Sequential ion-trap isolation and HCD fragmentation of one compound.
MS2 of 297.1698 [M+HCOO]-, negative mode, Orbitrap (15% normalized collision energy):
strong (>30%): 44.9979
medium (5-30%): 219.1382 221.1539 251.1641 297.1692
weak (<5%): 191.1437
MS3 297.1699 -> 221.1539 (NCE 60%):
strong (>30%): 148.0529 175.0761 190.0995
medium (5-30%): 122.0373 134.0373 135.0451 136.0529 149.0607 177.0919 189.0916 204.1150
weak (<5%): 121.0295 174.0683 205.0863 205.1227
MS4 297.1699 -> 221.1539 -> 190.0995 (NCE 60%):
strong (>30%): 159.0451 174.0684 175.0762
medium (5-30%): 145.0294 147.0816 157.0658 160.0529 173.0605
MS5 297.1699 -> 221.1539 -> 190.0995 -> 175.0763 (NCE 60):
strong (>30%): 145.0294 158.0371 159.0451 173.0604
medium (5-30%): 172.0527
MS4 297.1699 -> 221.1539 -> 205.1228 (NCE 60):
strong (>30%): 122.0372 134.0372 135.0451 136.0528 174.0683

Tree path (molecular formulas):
C16H25O5- -(C2H4O3)-> C14H21O2- -(C2H7)-> C12H14O2- -(CH3)-> C11H11O2-
C16H25O5- -(C2H4O3)-> C14H21O2- -(CH4)-> C13H17O2-
{"formula": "C15H24O3", "smiles": "OCC1(O)C(C)=CC(=O)C2C(C)(C)CCCC21C", "name": "9alpha,11-Dihydroxydrim-7-en-6-one"}
